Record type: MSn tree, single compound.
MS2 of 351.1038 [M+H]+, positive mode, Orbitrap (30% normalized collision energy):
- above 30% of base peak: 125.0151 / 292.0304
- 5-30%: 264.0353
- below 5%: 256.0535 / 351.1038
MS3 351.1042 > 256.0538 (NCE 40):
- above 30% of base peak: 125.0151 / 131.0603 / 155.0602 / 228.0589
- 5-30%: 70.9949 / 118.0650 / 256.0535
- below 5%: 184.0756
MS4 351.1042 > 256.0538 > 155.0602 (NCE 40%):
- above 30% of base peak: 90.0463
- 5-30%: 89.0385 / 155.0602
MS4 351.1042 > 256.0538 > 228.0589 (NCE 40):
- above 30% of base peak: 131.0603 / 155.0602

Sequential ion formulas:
C16H20ClN4OS+ -(C3H10ClN)-> C13H10N3OS+ -(CO)-> C12H10N3S+
Q: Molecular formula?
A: C16H19ClN4OS
Q: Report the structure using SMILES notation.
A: CCCNC(=O)CSc1cc(NCc2ccc(Cl)cc2)ncn1
